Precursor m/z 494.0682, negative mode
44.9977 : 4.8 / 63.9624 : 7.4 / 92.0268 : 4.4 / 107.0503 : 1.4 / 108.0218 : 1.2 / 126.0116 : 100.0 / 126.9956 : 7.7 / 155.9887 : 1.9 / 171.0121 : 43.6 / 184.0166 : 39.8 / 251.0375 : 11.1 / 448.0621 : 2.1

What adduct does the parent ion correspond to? [M+HCOO]-. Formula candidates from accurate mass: C21H20ClNO6S (0.0 ppm), C14H23Cl2FN3O6P (+3.2 ppm), C18H11F4N7OS (+4.0 ppm), C22H13ClF5N3 (-4.1 ppm), C19H16F5NO4S (-4.5 ppm); 163 CHNOPSFCl formulas within 5 ppm. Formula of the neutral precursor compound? C21H20ClNO6S. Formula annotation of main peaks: 251.0375 C12H11O4S-, 184.0166 C8H7ClNO2-, 171.0121 C7H7O3S-, 126.9956 C6H4ClO-, 63.9624 O2S-. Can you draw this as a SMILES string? COc1ccc(S(=O)(=O)C(CNC(=O)COc2ccc(Cl)cc2)c2ccco2)cc1. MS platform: Orbitrap ID-X, MSn scans merged into one pseudo-MS2. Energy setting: stepped or merged NCE 15/20/40/60.
